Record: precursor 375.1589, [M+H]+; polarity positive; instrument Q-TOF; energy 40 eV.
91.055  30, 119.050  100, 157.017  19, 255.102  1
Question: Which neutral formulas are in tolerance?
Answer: C10H25ClFN8O2P (+1.5 ppm), C19H23ClN4O2 (+1.8 ppm), C16H29ClF2O3S (+5.9 ppm); 102 CHNOPSFCl formulas within 10 ppm
Question: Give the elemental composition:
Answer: C19H23ClN4O2
Question: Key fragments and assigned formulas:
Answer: 157.017 C6H6ClN2O+, 119.050 C8H7O+, 91.055 C7H7+
Question: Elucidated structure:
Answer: Cc1cccc(C(=O)N2CCCN(C(=O)c3nn(C)c(C)c3Cl)CC2)c1
